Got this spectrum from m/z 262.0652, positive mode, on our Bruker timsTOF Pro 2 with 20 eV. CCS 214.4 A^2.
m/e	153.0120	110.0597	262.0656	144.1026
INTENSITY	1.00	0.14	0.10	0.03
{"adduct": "[M+H]+", "formula": "C12H11N3O2S", "rdbe": "9", "smiles": "Cc1noc(C)c1Cn1cnc2ccsc2c1=O"}
